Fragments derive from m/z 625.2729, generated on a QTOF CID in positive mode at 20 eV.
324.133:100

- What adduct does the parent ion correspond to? [2M+Na]+
- Assigned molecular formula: C16H19N3O3
